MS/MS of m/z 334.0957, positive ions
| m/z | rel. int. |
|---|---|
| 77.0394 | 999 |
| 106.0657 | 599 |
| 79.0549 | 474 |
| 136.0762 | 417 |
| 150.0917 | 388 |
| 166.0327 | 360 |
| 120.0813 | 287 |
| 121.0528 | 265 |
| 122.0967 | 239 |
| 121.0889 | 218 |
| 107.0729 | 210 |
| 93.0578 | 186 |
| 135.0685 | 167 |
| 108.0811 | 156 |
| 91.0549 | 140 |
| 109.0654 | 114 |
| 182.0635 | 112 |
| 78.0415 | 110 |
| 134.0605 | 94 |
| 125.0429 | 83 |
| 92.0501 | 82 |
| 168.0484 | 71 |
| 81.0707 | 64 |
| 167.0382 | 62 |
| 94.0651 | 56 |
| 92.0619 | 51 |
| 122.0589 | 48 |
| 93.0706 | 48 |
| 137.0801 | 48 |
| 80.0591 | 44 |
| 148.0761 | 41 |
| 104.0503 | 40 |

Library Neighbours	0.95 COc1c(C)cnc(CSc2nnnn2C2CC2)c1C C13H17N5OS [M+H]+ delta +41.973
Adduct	[M+H]+
Formula	C12H14F3N5OS
Smiles	c1(OC)c(C)cnc(CSc2nnnn2CC(F)(F)F)c1C
Instrument	Bruker timsTOF Pro 2
Collision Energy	60 eV
Ccs	170.4
